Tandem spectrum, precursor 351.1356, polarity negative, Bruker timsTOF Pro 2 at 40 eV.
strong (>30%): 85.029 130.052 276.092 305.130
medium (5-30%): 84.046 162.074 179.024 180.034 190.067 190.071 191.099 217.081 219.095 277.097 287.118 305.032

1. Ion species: [M+HCOO]-
2. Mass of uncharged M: 306.1380
3. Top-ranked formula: C16H19FN2O3
4. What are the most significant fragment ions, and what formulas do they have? 305.130 C16H18FN2O3-, 287.118 C16H16FN2O2-, 276.092 C14H13FN2O3-, 219.095 C12H12FN2O-, 191.099 C11H12FN2-, 162.074 C10H9FN-, 130.052 C5H8NO3-, 85.029 C4H5O2-
5. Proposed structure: Cn1cc(CCNC(=O)C2(O)CCOC2)c2ccc(F)cc21
